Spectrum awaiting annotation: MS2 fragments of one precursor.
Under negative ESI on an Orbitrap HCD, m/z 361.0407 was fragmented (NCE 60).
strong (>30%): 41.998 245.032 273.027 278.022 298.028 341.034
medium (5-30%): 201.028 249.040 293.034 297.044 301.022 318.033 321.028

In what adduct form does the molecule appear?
[M-H]-
Q: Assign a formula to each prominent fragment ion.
341.034 C15H6F5N2O2-, 273.027 C14H4F3N2O-, 41.998 CNO-
Peak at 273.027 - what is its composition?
C14H4F3N2O-
Formula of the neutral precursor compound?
C15H8F6N2O2
Any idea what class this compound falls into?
Organoheterocyclic compounds > Benzimidazoles > Phenylbenzimidazoles
Please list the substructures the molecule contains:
phenol; benzene ring; imidazole; trifluoromethyl
Predicted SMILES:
O=c1[nH]c2cc(C(F)(F)F)ccc2n1-c1cc(C(F)(F)F)ccc1O
